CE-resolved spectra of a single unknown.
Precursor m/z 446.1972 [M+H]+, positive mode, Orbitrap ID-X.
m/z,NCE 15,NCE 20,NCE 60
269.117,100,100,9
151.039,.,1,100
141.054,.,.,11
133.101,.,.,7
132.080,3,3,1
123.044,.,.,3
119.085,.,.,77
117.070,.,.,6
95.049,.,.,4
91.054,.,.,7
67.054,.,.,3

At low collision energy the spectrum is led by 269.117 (C17H17O3+); at high energy, 151.039 (C8H7O3+) takes over.
Question: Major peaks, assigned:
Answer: 269.117 C17H17O3+, 151.039 C8H7O3+, 119.085 C9H11+
Question: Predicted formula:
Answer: C27H27NO5
Question: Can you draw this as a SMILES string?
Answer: COc1ccc(C(=O)NC2(C(=O)O)Cc3ccccc3C2)cc1OCCc1cccc(C)c1
